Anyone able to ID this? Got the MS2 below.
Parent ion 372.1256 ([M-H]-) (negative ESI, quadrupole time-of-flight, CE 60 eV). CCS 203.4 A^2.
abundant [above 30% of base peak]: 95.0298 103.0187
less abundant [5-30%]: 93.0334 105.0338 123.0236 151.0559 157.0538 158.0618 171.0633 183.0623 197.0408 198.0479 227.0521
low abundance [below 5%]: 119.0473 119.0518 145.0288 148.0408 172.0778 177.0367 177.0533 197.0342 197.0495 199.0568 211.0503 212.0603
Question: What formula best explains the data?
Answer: C20H20FNO5
Question: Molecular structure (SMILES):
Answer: O=C(O)CC1CN(C(=O)c2ccccc2OCc2ccc(F)cc2)CCO1
